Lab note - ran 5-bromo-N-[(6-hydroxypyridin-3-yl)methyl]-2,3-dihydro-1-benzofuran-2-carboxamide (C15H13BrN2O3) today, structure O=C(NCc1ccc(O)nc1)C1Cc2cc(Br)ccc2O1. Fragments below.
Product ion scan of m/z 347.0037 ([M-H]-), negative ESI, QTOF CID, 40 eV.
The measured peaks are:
data:
- [239.966, 614, "C9H7BrNO2-"]
- [221.957, 106, "C9H5BrNO-"]
- [196.960, 999, "C8H6BrO-"]
- [78.920, 562, "Br-"]
Collision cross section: 186.7
